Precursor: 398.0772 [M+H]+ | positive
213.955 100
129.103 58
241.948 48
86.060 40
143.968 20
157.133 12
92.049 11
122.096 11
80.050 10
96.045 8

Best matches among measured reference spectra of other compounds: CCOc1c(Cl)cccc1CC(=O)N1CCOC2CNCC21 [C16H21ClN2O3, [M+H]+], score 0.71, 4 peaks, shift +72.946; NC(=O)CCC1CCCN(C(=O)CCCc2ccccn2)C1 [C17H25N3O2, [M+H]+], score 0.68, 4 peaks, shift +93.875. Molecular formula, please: C17H20ClN3O2S2. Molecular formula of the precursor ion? C17H21ClN3O2S2+. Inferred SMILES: O=C(Cc1csc(-c2ccc(Cl)s2)n1)N1CCC(N2CCC(O)C2)C1. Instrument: Bruker timsTOF Pro 2. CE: 60 eV. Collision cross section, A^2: 260.1.
